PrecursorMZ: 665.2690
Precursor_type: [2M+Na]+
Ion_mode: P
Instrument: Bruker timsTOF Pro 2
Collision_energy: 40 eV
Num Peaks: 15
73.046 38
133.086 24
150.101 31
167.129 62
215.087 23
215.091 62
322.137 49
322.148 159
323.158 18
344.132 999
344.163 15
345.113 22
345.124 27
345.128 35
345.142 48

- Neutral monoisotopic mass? 321.1401
- MolecularFormula: C15H17F2N5O
- Can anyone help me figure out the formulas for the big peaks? 215.091 C9H12N4NaO+; 167.129 C8H15N4+
- Anyone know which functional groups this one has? urea, benzene ring, aryl fluoride
- Molecular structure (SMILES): CCc1nc2n(n1)CCCC2NC(=O)Nc1cccc(F)c1F
